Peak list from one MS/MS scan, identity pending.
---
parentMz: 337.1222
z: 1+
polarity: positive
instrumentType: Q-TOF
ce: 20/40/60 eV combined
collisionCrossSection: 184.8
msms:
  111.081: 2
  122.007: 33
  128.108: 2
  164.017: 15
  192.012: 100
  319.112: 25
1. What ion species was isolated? [M+H]+
2. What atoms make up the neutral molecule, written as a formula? C16H20N2O4S
3. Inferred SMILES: CC(C)CC(CNC(=O)c1ccc2c(c1)NC(=O)CS2)C(=O)O
4. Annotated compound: 4-methyl-2-{[(3-oxo-3,4-dihydro-2H-1,4-benzothiazin-6-yl)formamido]methyl}pentanoic acid
